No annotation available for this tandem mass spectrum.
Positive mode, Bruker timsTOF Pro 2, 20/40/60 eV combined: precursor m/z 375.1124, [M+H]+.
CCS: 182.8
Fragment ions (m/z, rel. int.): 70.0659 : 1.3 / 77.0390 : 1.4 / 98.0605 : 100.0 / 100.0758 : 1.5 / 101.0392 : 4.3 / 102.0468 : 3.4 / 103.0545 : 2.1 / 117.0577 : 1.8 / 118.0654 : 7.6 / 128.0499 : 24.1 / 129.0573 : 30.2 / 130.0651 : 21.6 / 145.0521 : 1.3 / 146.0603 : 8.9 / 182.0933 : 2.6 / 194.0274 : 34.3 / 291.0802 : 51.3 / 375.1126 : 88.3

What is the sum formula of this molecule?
C17H18N4O4S
Structure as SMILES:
Cc1noc(C2C(C)OCCN2S(=O)(=O)c2cnc3ccccc3c2)n1
